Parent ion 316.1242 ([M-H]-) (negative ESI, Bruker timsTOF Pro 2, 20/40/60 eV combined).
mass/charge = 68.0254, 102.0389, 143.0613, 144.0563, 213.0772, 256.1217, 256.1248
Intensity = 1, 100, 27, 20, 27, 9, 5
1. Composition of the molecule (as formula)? C15H19N5OS
2. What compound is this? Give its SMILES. c1(-n2cncn2)ccc(C(C)NC(=O)N2CCSCC2)cc1
